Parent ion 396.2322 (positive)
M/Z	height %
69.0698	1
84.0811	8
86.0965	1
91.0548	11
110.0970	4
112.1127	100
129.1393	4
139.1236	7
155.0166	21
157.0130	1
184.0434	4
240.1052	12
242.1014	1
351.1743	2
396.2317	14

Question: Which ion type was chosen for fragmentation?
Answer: [M+H]+
Question: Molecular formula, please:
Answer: C20H33N3O3S
Question: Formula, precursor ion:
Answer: C20H34N3O3S+
Question: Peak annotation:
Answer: 240.1052 C12H18NO2S+; 155.0166 C7H7O2S+; 112.1127 C7H14N+; 91.0548 C7H7+; 84.0811 C5H10N+
Question: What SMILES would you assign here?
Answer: CCN1CCC(NC(=O)C(CC(C)C)NS(=O)(=O)c2ccc(C)cc2)CC1
Question: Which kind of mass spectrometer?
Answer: Bruker timsTOF Pro 2
Question: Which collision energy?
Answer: 40 eV
Question: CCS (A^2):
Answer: 196.8
